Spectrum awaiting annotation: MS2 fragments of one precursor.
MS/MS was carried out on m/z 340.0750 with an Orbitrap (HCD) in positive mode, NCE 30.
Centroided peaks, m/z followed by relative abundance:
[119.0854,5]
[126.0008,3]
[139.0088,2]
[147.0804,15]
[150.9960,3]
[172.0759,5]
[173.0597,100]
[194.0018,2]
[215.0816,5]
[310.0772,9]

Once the [M+H]+ adduct is accounted for, M = 340.0750 - 1.0073 = 339.0677 Da.
Candidates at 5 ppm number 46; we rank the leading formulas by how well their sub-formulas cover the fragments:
C17H13N3O3S -0.1 ppm, 100%
C12H14ClN7OS +2.4 ppm, 100%
C11H14N7O2PS +2.9 ppm, 100%
C9H15ClFN7O2S -1.0 ppm, 98%
C10H19ClN5O2PS -2.5 ppm, 98%
Parsimony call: C17H13N3O3S (-0.1 ppm, RDBE 13) beats C12H14ClN7OS, which covers the fragments equally but needs more heteroatom kinds.
Top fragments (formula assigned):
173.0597 C11H9O2+, loss of C6H5N3OS
172.0759 C11H10NO+, loss of C6H4N2O2S
147.0804 C10H11O+, loss of C7H3N3O2S
119.0854 C9H11+, loss of C8H3N3O3S
Possible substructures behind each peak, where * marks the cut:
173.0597 *C(=O)c1oc2cc(C)ccc2c1C
147.0804 *c1oc2cc(C)ccc2c1C
Solution: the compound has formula C17H13N3O3S and SMILES Cc1ccc2c(C)c(C(=O)Nc3nonc3-c3cccs3)oc2c1.
